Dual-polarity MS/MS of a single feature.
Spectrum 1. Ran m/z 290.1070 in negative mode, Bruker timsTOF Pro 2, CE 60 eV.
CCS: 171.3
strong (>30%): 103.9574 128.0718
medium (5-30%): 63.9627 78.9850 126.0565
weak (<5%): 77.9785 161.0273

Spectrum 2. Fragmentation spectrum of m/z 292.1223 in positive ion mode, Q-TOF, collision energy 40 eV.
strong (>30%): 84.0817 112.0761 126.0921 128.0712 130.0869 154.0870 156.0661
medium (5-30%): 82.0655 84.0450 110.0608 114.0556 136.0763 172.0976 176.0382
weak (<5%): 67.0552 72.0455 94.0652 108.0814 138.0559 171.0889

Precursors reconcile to 291.1143 from 290.1070 as [M-H]-, 291.1150 from 292.1223 as [M+H]+.
Formula: C12H21NO5S
Fragments: from the [M-H]- precursor, 128.0718 C6H10NO2-; 126.0565 C6H8NO2-; 103.9574 C2O3S-; 78.9850 CH3O2S-; 63.9627 O2S-
Name: 1-[2-(2-methylpropane-2-sulfonyl)acetyl]piperidine-4-carboxylic acid
Smiles: CC(C)(C)S(=O)(=O)CC(=O)N1CCC(C(=O)O)CC1
